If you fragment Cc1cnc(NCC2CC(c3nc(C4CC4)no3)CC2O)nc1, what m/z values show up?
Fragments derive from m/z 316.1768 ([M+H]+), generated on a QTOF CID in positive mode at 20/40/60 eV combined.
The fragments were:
<x>77.039 79.055 83.061 93.045 95.061 107.050 110.072 120.056 122.072 159.092 186.103 188.119 189.103 214.098 216.114 298.167 316.178</x>
<y>201 213 24 218 41 209 404 27 913 24 46 55 102 80 51 601 999</y>
<label>"C6H5+" "C6H7+" "C4H7N2+" "C5H5N2+" "C5H7N2+" "" "C5H8N3+" "C6H6N3+" "C6H8N3+" "C10H11N2+" "C11H12N3+" "C11H14N3+" "C11H13N2O+" "" "" "C16H20N5O+" "C16H22N5O2+"</label>
CCS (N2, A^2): 183.4
